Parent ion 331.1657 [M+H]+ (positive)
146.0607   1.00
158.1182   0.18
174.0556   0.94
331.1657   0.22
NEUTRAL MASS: 330.1580
CANDIDATE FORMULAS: C18H22N2O4 (+1.4 ppm), C15H23FN2O5 (-2.0 ppm), C18H25ClF2O (+6.7 ppm), C14H28ClFO5 (-7.6 ppm), C14H18N8O2 (+9.5 ppm); 47 CHNOPSFCl formulas within 10 ppm
FORMULA: C18H22N2O4
PRECURSOR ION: C18H23N2O4+
NAME: 3-{1-[2-(1-oxo-2,3-dihydro-1H-isoindol-2-yl)acetyl]piperidin-4-yl}propanoic acid
SMILES: O=C1c2ccccc2CN1CC(=O)N1CCC(CCC(=O)O)CC1
INSTRUMENT: Bruker timsTOF Pro 2
COLLISION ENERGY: 20 eV
CCS: 182.4
